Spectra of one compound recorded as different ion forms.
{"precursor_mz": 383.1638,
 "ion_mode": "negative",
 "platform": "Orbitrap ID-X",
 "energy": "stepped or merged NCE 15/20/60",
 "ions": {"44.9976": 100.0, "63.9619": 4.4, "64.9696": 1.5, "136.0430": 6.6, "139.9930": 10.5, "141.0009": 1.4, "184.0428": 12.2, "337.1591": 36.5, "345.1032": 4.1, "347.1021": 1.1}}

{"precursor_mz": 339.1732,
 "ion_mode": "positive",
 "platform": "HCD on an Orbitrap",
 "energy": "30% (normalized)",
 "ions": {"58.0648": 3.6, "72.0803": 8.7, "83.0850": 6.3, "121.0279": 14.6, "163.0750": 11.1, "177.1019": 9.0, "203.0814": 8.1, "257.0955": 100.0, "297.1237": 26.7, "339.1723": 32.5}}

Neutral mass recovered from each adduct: 338.1656 from 383.1638 as [M+HCOO]-; 338.1659 from 339.1732 as [M+H]+.
FORMULA	C17H26N2O3S
FRAGMENTS	from the [M+HCOO]- precursor, 337.1591 C17H25N2O3S-, 184.0428 C8H10NO2S-, 139.9930 C6H4O2S-, 136.0430 C4H10NO2S-, 63.9619 O2S-
SMILES	CCN(CC)S(=O)(=O)c1ccc(C(=O)NC2CCCCC2)cc1
